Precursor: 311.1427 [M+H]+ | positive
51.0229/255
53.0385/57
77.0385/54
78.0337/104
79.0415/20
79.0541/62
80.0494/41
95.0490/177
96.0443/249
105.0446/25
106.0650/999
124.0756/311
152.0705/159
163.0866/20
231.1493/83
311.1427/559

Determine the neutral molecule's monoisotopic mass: 310.1351
Formula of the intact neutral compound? C15H22N2O3S
Functional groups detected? amide, sulfone, pyridine
Resolved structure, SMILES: O=S(C)(=O)C1CCCN(C(=O)c2ncccc2CC)CC1
Instrument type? Orbitrap ID-X, MSn scans merged into one pseudo-MS2
CE: merged NCE 20/40/45/60
